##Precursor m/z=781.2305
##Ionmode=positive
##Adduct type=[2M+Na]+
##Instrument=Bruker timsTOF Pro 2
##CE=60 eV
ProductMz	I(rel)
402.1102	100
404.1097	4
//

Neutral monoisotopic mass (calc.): 379.1202
Chemical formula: C17H21N3O5S
